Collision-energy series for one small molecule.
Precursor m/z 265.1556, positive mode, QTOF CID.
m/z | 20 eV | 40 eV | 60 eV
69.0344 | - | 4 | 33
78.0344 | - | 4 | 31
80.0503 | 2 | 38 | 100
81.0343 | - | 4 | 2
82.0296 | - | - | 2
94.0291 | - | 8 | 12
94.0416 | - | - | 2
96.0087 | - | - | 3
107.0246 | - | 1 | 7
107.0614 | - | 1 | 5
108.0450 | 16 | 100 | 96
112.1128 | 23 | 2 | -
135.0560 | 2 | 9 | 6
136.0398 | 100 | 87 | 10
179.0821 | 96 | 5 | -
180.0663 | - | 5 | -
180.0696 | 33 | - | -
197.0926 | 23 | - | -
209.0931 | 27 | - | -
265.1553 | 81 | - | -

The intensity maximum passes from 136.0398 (C7H6NO2+) at low energy to 80.0503 (C5H6N+) at high energy.
Adduct: [M+H]+
Fragments: 209.0931 C10H13N2O3+, 197.0926 C9H13N2O3+, 180.0696 C12H8N2+, 179.0821 C9H11N2O2+, 136.0398 C7H6NO2+, 112.1128 C7H14N+, 108.0450 C6H6NO+, 94.0291 C5H4NO+
Formula: C14H20N2O3
Smiles: C1CC1c1ocnc1C(=O)N1CCOC(C(C)C)C1
Name: 4-(5-cyclopropyl-1,3-oxazole-4-carbonyl)-2-(propan-2-yl)morpholine
